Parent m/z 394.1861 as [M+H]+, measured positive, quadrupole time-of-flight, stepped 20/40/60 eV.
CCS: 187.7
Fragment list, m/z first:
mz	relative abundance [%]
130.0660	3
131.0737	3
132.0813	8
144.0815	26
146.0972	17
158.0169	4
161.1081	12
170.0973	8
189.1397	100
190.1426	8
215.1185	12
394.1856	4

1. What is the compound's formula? C19H22F3N5O
2. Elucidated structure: CCn1ncc(NC(=O)N2CCCN3c4ccccc4CC3C2)c1C(F)(F)F
